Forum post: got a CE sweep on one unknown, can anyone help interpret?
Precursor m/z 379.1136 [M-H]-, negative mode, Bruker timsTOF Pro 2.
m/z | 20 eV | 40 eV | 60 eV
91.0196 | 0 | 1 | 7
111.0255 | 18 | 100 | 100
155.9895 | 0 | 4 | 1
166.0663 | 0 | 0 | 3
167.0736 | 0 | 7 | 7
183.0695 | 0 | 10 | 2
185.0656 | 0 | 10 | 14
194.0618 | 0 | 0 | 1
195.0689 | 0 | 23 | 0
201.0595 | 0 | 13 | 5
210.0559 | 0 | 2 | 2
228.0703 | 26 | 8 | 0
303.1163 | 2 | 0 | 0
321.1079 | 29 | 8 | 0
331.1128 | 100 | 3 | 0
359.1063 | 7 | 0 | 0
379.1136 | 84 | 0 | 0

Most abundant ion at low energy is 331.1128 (C17H19N2O3S-); at high energy it is 111.0255 (C6H4FO-).
1. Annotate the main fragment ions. 331.1128 C17H19N2O3S-, 321.1079 C16H18FN2O2S-, 111.0255 C6H4FO-
2. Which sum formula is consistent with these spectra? C18H21FN2O4S
3. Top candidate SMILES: CC(C)N(C)S(=O)(=O)c1ccc(NC(=O)COc2ccccc2F)cc1
